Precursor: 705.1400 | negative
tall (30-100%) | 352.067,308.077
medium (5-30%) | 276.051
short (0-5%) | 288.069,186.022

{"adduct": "[2M-H]-", "formula": "C16H16FNO5S", "fragments": "308.077 C15H15FNO3S-", "smiles": "c1c(C(=O)O)ccc(OC)c1S(=O)(=O)NCCc1ccc(F)cc1", "instrument": "Bruker timsTOF Pro 2", "collision_energy": "40 eV", "ccs": "249.2"}
